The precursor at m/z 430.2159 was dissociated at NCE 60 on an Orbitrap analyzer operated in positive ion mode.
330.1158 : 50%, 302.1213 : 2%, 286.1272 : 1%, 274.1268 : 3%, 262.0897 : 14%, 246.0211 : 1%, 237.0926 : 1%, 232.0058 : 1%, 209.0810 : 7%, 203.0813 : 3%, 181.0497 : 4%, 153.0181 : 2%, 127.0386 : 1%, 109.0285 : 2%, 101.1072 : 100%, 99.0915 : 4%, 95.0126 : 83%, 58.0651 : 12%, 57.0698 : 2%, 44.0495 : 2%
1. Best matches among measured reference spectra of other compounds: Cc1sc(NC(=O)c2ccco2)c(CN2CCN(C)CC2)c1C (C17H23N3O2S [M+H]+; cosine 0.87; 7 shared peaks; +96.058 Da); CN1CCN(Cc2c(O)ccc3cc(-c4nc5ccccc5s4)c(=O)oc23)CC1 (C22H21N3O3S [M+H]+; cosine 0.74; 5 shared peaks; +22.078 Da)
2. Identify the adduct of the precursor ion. [M+H]+
3. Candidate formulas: C23H31N3O3S (0.0 ppm), C20H35ClF3NOS (+1.5 ppm), C17H32N7O2PS (+2.4 ppm), C20H38ClF2NS2 (-3.7 ppm), C20H29F6NO2 (-3.8 ppm); 54 CHNOPSFCl formulas within 5 ppm
4. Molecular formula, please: C23H31N3O3S
5. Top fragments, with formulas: 330.1158 C18H20NO3S+; 101.1072 C5H13N2+; 95.0126 C5H3O2+
6. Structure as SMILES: CN1CCN(C(=O)c2c(NC(=O)c3ccco3)sc3c2CCC(C(C)(C)C)C3)CC1
